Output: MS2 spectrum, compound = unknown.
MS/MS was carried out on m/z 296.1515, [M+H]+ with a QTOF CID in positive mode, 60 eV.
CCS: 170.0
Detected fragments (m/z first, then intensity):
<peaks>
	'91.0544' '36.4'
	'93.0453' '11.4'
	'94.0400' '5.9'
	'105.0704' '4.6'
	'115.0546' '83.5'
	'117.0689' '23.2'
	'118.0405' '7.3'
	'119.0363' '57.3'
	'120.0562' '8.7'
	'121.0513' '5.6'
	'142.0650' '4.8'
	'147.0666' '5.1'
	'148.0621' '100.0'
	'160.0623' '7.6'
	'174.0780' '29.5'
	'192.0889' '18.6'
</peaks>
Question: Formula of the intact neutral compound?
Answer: C16H17N5O
Question: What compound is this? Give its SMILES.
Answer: OCCn1ncc2c(N3CCc4ccccc4C3)ncnc21
Question: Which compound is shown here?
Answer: 2-[4-(1,2,3,4-tetrahydroisoquinolin-2-yl)-1H-pyrazolo[3,4-d]pyrimidin-1-yl]ethan-1-ol
